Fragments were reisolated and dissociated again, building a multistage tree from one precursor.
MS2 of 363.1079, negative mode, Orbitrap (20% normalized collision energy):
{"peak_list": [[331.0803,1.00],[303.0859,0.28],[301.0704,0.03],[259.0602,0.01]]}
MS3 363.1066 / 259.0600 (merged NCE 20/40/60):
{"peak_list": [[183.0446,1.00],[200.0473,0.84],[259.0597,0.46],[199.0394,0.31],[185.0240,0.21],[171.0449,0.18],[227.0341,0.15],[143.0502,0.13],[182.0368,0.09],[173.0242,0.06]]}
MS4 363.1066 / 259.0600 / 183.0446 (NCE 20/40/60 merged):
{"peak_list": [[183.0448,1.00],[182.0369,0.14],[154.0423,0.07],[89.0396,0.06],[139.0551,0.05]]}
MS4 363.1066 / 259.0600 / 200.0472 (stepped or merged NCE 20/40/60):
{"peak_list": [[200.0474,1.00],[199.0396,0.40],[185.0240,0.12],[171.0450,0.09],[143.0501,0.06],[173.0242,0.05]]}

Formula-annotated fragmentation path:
C18H19O8-, minus C4H8O3 gives C14H11O5-, minus C2H4O3 gives C12H7O2-
C18H19O8-, minus C4H8O3 gives C14H11O5-, minus C2H3O2 gives C12H8O3-
Which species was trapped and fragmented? [M-H]-
Provide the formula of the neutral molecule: C18H20O8
Tentative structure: COC(=O)CC1CC2(C(=O)c3c(O)cccc3C2(O)C(=O)OC)C(C)O1
